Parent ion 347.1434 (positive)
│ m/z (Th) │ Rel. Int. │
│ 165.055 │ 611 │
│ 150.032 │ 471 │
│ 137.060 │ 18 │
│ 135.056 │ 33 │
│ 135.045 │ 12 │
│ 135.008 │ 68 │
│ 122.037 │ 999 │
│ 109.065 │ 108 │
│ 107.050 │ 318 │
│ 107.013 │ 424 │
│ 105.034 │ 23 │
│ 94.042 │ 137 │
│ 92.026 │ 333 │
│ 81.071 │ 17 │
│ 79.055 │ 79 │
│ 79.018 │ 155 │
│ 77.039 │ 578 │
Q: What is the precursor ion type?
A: [M+H]+
Q: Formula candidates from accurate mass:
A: C10H24ClFN6O2S (+2.1 ppm), C18H22N2O3S (+2.9 ppm), C10H26N4O5S2 (+4.8 ppm); 79 CHNOPSFCl formulas within 10 ppm
Q: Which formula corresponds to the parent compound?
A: C18H22N2O3S
Q: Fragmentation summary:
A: 165.055 C9H9O3+, 122.037 C7H6O2+, 109.065 C7H9O+, 107.050 C7H7O+, 94.042 C6H6O+, 92.026 C6H4O+, 79.018 C5H3O+, 77.039 C6H5+
Q: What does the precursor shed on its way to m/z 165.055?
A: C9H14N2S
Q: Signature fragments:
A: 105.034 = benzoyl, 77.039 = phenyl
Q: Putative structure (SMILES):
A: COc1ccc(OC)c(C(=O)N2CCC(c3nc(C)cs3)CC2)c1
Q: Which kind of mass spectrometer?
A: Bruker timsTOF Pro 2
Q: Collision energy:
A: 60 eV
Q: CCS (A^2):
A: 178.6
